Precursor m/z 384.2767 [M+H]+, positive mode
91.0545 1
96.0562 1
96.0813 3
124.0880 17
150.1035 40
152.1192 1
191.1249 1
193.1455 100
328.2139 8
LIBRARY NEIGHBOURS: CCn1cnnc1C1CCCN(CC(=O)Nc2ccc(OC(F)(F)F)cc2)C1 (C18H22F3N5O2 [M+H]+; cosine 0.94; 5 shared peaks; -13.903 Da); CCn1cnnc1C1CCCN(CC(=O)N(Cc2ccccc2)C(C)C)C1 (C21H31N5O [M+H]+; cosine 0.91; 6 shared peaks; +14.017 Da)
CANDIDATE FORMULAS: C20H38N3O2P (-1.9 ppm), C22H33N5O (+2.4 ppm), C17H39FN3O3P (-4.9 ppm), C19H37N5OS (-6.4 ppm), C15H38N5O4P (+8.6 ppm); 20 CHNOPSFCl formulas within 10 ppm
FORMULA: C22H33N5O
NEUTRAL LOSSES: C4H8 (butene) to 328.2139
SMILES: C(=O)(CN1CCCC(c2nncn2CC)C1)N(Cc1ccccc1)C(C)(C)C
INSTRUMENT: Bruker timsTOF Pro 2
COLLISION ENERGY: 40 eV
CCS: 198.7
